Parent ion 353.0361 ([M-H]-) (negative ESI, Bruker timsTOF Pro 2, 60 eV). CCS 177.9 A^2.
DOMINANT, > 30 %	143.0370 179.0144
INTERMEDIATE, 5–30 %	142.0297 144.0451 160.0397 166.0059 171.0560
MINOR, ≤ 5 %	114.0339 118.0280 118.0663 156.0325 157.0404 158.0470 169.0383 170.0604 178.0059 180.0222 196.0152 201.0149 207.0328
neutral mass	354.0441
precursor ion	C15H14ClN2O4S-
formula	C15H15ClN2O4S
smiles	CN(Cc1ccco1)S(=O)(=O)c1cc2c(cc1Cl)CCC(=O)N2
